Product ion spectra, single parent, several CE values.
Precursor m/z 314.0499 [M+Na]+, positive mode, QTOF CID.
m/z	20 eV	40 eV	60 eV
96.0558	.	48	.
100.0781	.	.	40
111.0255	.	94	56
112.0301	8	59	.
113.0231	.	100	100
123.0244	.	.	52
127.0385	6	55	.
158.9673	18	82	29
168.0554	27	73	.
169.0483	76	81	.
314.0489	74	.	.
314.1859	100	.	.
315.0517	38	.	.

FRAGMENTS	111.0255 C6H7S+
FORMULA	C11H17NO4S2
SMILES	C1(CO)CN(S(=O)(=O)c2ccc(CC)s2)CCO1
NAME	{4-[(5-ethylthiophen-2-yl)sulfonyl]morpholin-2-yl}methanol
